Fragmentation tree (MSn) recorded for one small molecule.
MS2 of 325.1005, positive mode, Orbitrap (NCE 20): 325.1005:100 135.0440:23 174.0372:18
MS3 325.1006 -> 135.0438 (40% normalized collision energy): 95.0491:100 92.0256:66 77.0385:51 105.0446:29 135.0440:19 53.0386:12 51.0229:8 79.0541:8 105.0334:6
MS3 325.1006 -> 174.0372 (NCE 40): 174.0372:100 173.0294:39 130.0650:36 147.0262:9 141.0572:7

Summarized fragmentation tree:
C18H17N2O2S+ -(C10H10N2S)-> C8H7O2+
C18H17N2O2S+ -(C8H9NO2)-> C10H8NS+
Question: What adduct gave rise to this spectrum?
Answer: [M+H]+
Question: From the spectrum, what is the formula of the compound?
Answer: C18H16N2O2S
Question: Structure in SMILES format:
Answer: COc1ccccc1C(=O)NCc1cccnc1-c1cccs1
